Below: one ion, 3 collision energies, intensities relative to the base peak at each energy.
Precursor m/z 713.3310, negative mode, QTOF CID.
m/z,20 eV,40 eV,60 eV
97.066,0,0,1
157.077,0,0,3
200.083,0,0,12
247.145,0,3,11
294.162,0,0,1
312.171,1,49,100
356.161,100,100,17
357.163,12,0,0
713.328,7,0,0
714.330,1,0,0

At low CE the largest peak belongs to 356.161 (C19H22N3O4-); by high CE, 312.171 (C18H22N3O2-) is largest.
Precursor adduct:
[2M-H]-
Interpreted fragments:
356.161 C19H22N3O4-; 312.171 C18H22N3O2-; 200.083 C11H10N3O-
Provide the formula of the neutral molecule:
C19H23N3O4
What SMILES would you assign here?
Cc1c(C(=O)O)cnn1-c1ccc(C(=O)NCC2CCCCC2O)cc1
